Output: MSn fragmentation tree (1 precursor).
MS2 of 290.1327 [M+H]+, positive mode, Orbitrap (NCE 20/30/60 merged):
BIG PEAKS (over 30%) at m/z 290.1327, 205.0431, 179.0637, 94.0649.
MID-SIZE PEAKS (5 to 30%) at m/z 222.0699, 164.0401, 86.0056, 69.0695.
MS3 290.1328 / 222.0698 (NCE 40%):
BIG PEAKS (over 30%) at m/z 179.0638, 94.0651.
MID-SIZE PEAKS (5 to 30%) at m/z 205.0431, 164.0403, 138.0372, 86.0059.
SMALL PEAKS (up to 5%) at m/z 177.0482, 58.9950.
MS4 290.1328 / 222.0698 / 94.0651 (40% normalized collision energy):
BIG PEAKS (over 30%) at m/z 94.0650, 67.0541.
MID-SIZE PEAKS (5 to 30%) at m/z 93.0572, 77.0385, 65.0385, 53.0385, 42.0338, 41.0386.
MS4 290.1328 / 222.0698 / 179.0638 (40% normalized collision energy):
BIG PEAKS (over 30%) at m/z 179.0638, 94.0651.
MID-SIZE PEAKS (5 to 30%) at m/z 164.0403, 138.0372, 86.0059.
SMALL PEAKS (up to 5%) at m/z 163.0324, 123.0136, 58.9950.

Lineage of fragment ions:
C15H20N3OS+, minus C5H8 gives C10H12N3OS+, minus C4H4N2OS gives C6H8N+
C15H20N3OS+, minus C5H8 gives C10H12N3OS+, minus CHNO gives C9H11N2S+
FORMULA	C15H19N3OS
SMILES	n1ccsc1-n1c(C)cc(C(=O)NC2(C)CCC2)c1C
